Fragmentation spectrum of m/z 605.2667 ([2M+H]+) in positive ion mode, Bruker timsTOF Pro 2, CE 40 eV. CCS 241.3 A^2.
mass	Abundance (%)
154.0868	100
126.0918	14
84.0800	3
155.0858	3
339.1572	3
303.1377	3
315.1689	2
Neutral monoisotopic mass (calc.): 302.1300. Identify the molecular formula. C13H22N2O4S. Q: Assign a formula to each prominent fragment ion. 154.0868 C8H12NO2+; 126.0918 C7H12NO+; 84.0800 C5H10N+. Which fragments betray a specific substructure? 84.0800 = tetrahydropyridinium (piperidine type). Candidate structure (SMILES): CC(=O)N1CCCCC1C(=O)NCC1(S(C)(=O)=O)CC1.
